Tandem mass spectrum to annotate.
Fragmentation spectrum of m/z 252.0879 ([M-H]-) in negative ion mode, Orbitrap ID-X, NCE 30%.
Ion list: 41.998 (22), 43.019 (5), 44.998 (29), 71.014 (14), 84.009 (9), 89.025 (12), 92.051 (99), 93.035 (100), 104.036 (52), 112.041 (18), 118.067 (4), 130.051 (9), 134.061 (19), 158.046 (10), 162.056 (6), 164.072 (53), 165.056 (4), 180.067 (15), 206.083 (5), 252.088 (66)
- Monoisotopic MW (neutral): 253.0950
- Which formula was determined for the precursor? C12H14NO5-
- Can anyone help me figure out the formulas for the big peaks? 164.072 C9H10NO2-; 104.036 C3H6NO3-; 93.035 C6H5O-; 44.998 CHO2-; 41.998 CNO-
- Looking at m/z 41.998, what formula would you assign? CNO-
- Assign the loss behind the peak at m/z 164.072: C3H4O3
- Notable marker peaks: 41.998 = cyanate
- Formula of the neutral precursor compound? C12H15NO5
- Calc. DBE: 6
- What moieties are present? carboxylic acid; amide; alcohol; benzene ring
- Which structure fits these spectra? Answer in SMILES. CC(Oc1ccccc1)C(=O)NCC(O)C(=O)O
